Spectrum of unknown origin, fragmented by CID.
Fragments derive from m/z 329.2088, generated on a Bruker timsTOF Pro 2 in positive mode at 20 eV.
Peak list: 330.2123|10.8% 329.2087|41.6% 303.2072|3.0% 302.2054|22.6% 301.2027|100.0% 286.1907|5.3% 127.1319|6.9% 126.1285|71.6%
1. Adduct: [M+H]+
2. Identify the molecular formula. C17H24N6O
3. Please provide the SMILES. CC(C(=O)NCc1ccc(-c2nnn[nH]2)cc1)N1CCCCCC1
